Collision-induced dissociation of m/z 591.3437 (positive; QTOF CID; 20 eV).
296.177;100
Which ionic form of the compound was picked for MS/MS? [2M+H]+
Molecular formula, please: C18H21N3O
Formula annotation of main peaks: 296.177 C18H22N3O+
